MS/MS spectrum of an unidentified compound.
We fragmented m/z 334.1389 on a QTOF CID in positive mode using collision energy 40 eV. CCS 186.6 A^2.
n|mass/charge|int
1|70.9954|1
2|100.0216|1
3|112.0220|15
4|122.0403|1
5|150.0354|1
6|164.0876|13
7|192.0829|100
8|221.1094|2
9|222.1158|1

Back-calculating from [M+H]+, 334.1389 - 1.0073 yields a neutral mass of 333.1316 Da.
10 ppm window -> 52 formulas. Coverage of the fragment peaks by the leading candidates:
C17H20FN3OS +1.5 ppm, 100%
C14H21F2N3O2S -1.9 ppm, 100%
C15H22F2NO3P +3.3 ppm, 100%
C14H18F3N3O3 +4.8 ppm, 100%
C10H17F2N9S +6.2 ppm, 100%
Spectrum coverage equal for C17H20FN3OS and C14H18F3N3O3. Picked C17H20FN3OS, +1.5 ppm, RDBE 9.
Annotated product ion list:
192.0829 C11H11FNO+, loss of C6H10N2S
164.0876 C10H11FN+, loss of C7H10N2OS
112.0220 C5H6NS+, loss of C12H15FN2O
These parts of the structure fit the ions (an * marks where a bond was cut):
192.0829 *C(=O)c1ccc(N2CCCC2)c(F)c1
164.0876 *c1ccc(N2CCCC2)c(F)c1
112.0220 *Cc1cnc(C)s1
The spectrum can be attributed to 3-fluoro-N-methyl-N-[(2-methyl-1,3-thiazol-5-yl)methyl]-4-(pyrrolidin-1-yl)benzamide, C17H20FN3OS, Cc1ncc(CN(C)C(=O)c2ccc(N3CCCC3)c(F)c2)s1.
Exact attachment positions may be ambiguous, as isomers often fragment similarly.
